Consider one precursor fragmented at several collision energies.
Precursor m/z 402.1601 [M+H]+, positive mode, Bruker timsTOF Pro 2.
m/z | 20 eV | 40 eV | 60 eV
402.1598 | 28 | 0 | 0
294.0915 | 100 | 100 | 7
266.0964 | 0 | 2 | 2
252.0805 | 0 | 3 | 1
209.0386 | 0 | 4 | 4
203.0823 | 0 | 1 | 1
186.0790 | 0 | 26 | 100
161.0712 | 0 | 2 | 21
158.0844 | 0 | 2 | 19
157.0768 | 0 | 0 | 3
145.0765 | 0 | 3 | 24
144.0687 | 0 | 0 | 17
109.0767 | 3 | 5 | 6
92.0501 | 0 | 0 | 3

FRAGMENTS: 294.0915 C13H16N3O3S+; 161.0712 C9H9N2O+; 158.0844 C10H10N2+; 145.0765 C9H9N2+; 144.0687 C9H8N2+
FORMULA: C19H23N5O3S
SMILES: Cc1ccnc(NC(=O)CCc2nc3cc(S(=O)(=O)N(C)C)ccc3n2C)c1
